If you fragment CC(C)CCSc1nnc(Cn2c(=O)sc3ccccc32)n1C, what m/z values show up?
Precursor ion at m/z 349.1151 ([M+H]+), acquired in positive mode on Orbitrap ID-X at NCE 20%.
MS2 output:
128.0274 36
198.1059 53
279.0368 196
349.1146 999
